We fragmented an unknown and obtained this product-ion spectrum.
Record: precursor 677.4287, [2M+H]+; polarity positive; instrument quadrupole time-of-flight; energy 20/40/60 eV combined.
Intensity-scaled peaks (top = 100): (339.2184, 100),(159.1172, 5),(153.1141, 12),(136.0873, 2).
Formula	C20H26N4O
Smiles	Cc1cccc(C2(C(=O)NCc3nnc4n3CCCC4)CCCC2)c1
